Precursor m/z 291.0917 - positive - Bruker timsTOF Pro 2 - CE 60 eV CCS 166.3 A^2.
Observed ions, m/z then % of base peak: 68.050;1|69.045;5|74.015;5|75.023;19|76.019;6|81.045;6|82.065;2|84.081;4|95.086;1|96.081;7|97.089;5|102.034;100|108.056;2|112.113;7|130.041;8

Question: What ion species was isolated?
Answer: [M+H]+
Question: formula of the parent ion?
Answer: C13H15N4O2S+
Question: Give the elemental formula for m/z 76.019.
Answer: C5H2N+
Question: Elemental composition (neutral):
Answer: C13H14N4O2S
Question: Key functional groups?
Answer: nitrile, sulfonamide, benzene ring, pyrazole
Question: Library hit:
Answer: 3-cyano-N-[1-(1H-pyrazol-1-yl)propan-2-yl]benzene-1-sulfonamide
Question: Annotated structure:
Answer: CC(Cn1cccn1)NS(=O)(=O)c1cccc(C#N)c1
